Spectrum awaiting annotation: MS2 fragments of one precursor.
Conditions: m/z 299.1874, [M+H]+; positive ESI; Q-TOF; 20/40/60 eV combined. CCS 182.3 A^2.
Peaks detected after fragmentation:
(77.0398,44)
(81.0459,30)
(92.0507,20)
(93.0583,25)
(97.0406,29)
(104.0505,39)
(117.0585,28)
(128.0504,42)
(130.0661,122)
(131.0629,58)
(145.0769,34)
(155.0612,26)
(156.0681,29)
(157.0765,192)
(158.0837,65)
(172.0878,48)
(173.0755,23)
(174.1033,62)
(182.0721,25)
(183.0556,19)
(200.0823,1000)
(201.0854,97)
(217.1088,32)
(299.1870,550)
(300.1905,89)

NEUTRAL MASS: 298.1794
PRECURSOR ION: C17H23N4O+
FRAGMENTS: 200.0823 C11H10N3O+, 174.1033 C10H12N3+, 157.0765 C10H9N2+
DIAGNOSTIC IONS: 77.0398 = phenyl
FORMULA: C17H22N4O
RDBE: 9
GROUPS: urea; benzene ring; pyrazole
SMILES: CCC1(NC(=O)Nc2cn(-c3ccccc3)nc2C)CCC1
NAME: 3-(1-ethylcyclobutyl)-1-(3-methyl-1-phenyl-1H-pyrazol-4-yl)urea
